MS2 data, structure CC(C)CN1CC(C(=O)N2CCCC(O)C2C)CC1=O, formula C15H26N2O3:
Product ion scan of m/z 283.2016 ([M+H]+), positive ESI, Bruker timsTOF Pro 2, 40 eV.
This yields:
strong (>30%): 86.097 [C5H12N+] 98.097 [C6H12N+]
medium (5-30%): 81.070 [C6H9+] 84.044 [C4H6NO+] 99.080 [C6H11O+] 100.039 [C4H6NO2+] 116.107 [C6H14NO+] 180.101 [C10H14NO2+] 198.112 [C10H16NO3+]
weak (<5%): 77.038 [C6H5+] 170.116 [C9H16NO2+]
Collision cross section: 171.3
